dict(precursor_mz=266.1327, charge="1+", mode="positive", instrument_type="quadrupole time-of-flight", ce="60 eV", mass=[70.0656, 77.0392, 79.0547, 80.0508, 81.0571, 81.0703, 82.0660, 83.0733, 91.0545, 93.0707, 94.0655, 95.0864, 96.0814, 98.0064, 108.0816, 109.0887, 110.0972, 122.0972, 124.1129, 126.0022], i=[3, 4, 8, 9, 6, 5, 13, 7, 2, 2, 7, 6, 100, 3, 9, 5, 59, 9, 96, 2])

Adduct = [M+H]+
Formula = C13H19N3OS
Smiles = C1CCC2(CNC(=O)c3cc(C)sn3)CCCN12
Name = N-[(hexahydro-1H-pyrrolizin-7a-yl)methyl]-5-methyl-1,2-thiazole-3-carboxamide
